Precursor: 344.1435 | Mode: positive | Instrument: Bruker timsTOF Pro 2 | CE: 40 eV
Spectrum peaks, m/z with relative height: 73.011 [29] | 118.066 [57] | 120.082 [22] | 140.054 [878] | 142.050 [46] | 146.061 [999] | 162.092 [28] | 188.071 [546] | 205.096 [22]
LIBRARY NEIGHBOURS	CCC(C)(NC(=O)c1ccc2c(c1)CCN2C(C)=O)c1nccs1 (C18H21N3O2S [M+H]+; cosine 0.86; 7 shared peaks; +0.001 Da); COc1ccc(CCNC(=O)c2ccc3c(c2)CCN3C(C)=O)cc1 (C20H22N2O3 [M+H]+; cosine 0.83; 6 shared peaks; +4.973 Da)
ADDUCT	[M+H]+
CANDIDATE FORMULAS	C18H21N3O2S (+2.3 ppm), C10H25N5O4S2 (+4.2 ppm), C13H19F2N7S (-8.3 ppm), C10H19F6N3O3 (+9.2 ppm); 60 CHNOPSFCl formulas within 10 ppm
FORMULA	C18H21N3O2S
PRECURSOR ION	C18H22N3O2S+
SMILES	CC(=O)N1CCc2cc(C(=O)NC(C)(C)c3nc(C)cs3)ccc21
